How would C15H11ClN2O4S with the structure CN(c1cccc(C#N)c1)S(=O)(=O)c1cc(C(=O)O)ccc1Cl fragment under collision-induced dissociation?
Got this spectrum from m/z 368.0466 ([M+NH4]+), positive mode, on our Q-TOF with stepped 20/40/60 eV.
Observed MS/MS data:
131.0610:454 <C8H7N2+>, 132.0679:999 <C8H8N2+>, 137.9870:34, 147.0532:52, 148.0642:32, 174.0528:53, 333.0072:36 <C15H10ClN2O3S+>, 351.0198:25 <C15H12ClN2O4S+>
